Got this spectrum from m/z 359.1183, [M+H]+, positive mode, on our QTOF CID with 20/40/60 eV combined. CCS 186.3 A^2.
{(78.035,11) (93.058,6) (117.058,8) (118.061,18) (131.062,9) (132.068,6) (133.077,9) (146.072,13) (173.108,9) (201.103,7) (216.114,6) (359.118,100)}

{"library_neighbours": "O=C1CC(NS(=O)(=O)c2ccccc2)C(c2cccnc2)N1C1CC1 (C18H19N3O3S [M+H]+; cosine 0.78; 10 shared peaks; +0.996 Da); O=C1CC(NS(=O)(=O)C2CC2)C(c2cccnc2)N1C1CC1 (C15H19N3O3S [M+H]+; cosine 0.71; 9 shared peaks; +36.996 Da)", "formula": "C17H18N4O3S", "fragments": "201.103 C12H13N2O+; 173.108 C11H13N2+; 146.072 C8H8N3+; 133.077 C8H9N2+; 132.068 C8H8N2+; 131.062 C8H7N2+; 117.058 C8H7N+; 78.035 C5H4N+", "smiles": "O=C1CC(NS(=O)(=O)c2cccnc2)C(c2cccnc2)N1C1CC1"}
